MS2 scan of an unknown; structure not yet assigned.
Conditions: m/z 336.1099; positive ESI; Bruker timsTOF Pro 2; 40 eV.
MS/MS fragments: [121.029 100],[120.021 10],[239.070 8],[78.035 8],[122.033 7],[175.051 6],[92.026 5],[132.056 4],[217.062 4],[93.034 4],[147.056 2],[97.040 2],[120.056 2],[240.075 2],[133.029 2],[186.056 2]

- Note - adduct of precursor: [M+H]+
- What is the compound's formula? C17H13N5O3
- Translate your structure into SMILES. Cc1nc(COc2ccccc2-c2nc(-c3ccccn3)no2)no1
